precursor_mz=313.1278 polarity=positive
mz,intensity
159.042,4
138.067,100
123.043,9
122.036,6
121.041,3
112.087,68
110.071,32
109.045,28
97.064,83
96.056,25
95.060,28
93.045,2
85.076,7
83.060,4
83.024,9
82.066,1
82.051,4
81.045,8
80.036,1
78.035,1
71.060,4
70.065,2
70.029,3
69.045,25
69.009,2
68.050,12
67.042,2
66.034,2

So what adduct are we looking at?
[M+H]+
Candidate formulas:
C14H15F3N4O (+2.3 ppm), C11H17ClN8O (-2.8 ppm), C16H24O2S2 (-4.0 ppm); 42 CHNOPSFCl formulas within 10 ppm
Neutral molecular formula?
C14H15F3N4O
Determine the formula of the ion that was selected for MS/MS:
C14H16F3N4O+
Which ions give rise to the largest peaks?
138.067 C6H8N3O+, 112.087 C5H10N3+, 110.071 C5H8N3+
In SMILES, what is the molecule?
C(F)(F)(F)C(NC(=O)Nc1cc(C)nn1C)c1ccccc1
Which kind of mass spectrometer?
Bruker timsTOF Pro 2
Energy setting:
60 eV
Collision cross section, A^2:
171.9
